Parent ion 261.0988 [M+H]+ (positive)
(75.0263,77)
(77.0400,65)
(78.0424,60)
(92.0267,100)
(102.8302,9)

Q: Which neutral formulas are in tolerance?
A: C12H12N4O3 (+2.2 ppm), C12H20O2S2 (+4.0 ppm), C7H12F4N4O2 (+7.2 ppm), C10H9FN8 (-7.3 ppm), C7H18F2N4S2 (-9.9 ppm); 24 CHNOPSFCl formulas within 10 ppm
Q: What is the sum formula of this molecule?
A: C12H12N4O3
Q: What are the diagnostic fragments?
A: 77.0400 = phenyl
Q: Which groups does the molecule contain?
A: carboxylic acid; benzene ring
Q: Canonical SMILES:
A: O=C(O)c1cccc(OCc2nnnn2C2CC2)c1
Q: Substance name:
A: 3-[(1-cyclopropyl-1H-1,2,3,4-tetrazol-5-yl)methoxy]benzoic acid
Q: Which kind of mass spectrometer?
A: Bruker timsTOF Pro 2
Q: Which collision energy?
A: 60 eV
Q: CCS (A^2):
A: 219.9
